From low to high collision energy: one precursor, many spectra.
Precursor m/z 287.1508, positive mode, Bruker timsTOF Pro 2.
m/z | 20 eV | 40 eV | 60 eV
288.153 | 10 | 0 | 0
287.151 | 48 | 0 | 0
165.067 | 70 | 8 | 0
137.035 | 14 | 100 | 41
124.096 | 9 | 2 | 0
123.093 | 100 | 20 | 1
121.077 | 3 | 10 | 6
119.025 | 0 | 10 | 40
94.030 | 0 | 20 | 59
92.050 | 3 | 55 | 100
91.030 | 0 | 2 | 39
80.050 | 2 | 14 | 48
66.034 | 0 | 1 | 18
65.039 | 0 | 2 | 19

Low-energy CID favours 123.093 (C7H11N2+), whereas high-energy CID favours 92.050 (C6H6N+).
Which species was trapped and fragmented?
[M+H]+
Deduce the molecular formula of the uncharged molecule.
C15H18N4O2
Structure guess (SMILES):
CCOc1cccc(NC(=O)N(C)Cc2ccncc2)n1
